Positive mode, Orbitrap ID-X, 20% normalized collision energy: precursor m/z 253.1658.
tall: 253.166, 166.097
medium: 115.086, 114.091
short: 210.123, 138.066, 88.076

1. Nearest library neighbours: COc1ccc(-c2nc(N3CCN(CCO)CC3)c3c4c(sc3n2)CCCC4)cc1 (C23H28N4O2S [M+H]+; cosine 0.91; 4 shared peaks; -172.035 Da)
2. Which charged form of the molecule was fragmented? [M+H]+
3. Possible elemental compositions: C12H20N4O2 (-0.4 ppm), C7H21ClN8 (+3.0 ppm), C11H24O6 (+4.9 ppm), C9H21FN4O3 (-4.9 ppm)
4. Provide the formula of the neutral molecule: C12H20N4O2
5. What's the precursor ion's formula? C12H21N4O2+
6. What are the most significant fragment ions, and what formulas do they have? 166.097 C8H12N3O+, 115.086 C5H11N2O+, 114.091 C6H12NO+
7. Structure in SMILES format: CCn1ccnc(N2CCN(CCO)CC2)c1=O
